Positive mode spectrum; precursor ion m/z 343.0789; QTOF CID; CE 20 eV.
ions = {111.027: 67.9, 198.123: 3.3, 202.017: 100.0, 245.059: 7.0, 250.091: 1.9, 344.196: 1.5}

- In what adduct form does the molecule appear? [M+H]+
- Which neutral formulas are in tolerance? C8H17F3N2O7S (+2.2 ppm), C14H18N2O4S2 (+2.4 ppm), C10H17F2N4O3PS (-3.2 ppm); 109 CHNOPSFCl formulas within 10 ppm
- Formula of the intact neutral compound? C14H18N2O4S2
- Annotate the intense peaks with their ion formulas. 245.059 C9H13N2O4S+; 202.017 C7H8NO4S+; 111.027 C6H7S+
- Compute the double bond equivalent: 7
- Substructures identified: amide; sulfonamide; furan; thiophene
- Molecular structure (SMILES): CNS(=O)(=O)c1cc(C(=O)N(C)Cc2sccc2C)c(C)o1
